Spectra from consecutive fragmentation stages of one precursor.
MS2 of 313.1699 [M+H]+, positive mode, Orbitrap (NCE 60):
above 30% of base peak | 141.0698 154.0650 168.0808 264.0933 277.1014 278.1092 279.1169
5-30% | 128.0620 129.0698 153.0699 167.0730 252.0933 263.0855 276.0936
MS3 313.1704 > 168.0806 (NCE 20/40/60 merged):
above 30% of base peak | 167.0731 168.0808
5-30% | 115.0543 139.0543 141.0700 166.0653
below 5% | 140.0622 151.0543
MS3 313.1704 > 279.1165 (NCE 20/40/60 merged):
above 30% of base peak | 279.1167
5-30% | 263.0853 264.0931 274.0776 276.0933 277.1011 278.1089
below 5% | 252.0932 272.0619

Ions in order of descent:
C22H21N2+ -(C10H11N)-> C12H10N+
C22H21N2+ -(H6N2)-> C22H15+
Assigned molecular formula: C22H20N2
Which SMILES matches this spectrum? NC(c1cccc2ccccc12)C(N)c1cccc2ccccc12
